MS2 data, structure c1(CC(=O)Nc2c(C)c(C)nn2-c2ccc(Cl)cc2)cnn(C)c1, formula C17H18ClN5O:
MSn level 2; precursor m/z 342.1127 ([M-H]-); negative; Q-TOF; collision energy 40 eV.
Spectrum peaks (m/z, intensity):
strong (>30%): 220.065 [C11H11ClN3-] 246.043 [C12H9ClN3O-]
medium (5-30%): 342.115 [C17H17ClN5O-] 246.052 126.013 211.075
CCS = 184.9
